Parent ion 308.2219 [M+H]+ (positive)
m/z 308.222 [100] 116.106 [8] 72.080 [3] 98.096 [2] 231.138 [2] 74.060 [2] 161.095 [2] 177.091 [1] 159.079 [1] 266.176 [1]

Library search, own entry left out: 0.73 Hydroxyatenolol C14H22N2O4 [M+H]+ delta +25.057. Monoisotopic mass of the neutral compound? 307.2147. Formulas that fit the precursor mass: C16H31F2NS (+0.3 ppm), C18H29NO3 (-0.4 ppm), C13H30ClN5O (+2.4 ppm), C12H30N5O2P (+3.0 ppm), C15H30FNO4 (-4.1 ppm); 7 CHNOPSFCl formulas within 5 ppm. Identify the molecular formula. C18H29NO3. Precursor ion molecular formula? C18H30NO3+. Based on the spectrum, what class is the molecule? Tyrosols and derivatives. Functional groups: alcohol; secondary amine; benzene ring. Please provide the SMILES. C(OCCc1ccc(OCC(O)CNC(C)C)cc1)C1CC1. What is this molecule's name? Levobetaxolol. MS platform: Orbitrap ID-X. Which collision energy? NCE 20%.
